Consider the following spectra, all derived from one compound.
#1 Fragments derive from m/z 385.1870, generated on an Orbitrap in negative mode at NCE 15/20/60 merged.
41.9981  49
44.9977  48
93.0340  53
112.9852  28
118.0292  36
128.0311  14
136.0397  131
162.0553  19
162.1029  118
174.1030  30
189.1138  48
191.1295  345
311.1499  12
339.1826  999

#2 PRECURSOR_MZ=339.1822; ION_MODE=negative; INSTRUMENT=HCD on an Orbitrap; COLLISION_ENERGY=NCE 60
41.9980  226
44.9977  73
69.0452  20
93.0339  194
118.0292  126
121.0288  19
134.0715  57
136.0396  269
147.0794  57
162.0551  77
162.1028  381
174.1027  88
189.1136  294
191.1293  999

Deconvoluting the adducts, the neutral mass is 340.1888 from 385.1870 as [M+HCOO]-; 340.1895 from 339.1822 as [M-H]-.
1. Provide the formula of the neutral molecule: C19H24N4O2
2. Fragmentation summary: from the [M-H]- precursor, 191.1293 C10H15N4-, 189.1136 C10H13N4-, 162.1028 C9H12N3-, 136.0396 C7H6NO2-, 41.9980 CNO-
3. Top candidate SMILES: CCOc1ccccc1C(=O)N1CCC(c2nc(C3CC3)n[nH]2)CC1
4. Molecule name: 4-(5-CYCLOPROPYL-4H-1,2,4-TRIAZOL-3-YL)-1-(2-ETHOXYBENZOYL)PIPERIDINE
